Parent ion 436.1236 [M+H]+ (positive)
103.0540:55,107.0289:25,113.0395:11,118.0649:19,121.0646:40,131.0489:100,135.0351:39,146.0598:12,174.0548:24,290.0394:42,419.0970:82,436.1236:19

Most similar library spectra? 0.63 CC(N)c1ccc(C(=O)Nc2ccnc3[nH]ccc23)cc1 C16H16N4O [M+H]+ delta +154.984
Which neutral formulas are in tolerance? C22H18FN5O2S (-0.5 ppm), C13H26FN3O8S2 (+4.1 ppm), C14H31ClN3O4PS2 (-4.3 ppm); 118 CHNOPSFCl formulas within 5 ppm
Best-fit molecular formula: C22H18FN5O2S
Functional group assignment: amide; benzene ring; thiophene; aryl fluoride
Proposed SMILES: NC(=O)c1cccc(CCNC(=O)c2nc(-c3cccs3)n(-c3cccc(F)c3)n2)c1
Instrument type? Orbitrap ID-X
Which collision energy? stepped or merged NCE 20/30/60
